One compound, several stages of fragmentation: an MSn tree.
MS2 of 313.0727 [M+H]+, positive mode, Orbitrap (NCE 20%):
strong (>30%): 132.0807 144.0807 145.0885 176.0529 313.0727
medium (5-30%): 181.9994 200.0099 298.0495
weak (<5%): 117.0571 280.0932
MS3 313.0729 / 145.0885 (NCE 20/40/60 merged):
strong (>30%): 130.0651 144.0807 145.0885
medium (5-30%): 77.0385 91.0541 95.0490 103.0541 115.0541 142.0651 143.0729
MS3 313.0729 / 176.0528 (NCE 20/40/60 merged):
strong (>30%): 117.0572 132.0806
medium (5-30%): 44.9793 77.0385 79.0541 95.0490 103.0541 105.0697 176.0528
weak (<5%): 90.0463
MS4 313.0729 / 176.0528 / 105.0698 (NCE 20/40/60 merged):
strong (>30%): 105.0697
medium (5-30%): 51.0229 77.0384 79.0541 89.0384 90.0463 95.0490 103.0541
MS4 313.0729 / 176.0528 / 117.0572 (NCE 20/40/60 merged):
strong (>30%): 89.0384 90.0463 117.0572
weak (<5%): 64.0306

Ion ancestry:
C13H12F3N4S+, minus C3H2F3N3 gives C10H10NS+, minus C2HNS gives C8H9+
C13H12F3N4S+, minus C3H2F3N3 gives C10H10NS+, minus C2H3S gives C8H7N+
- Which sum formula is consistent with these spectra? C13H11F3N4S
- Structure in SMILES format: Cc1ccc(C2=Nn3c(nnc3C(F)(F)F)SC2)c(C)c1
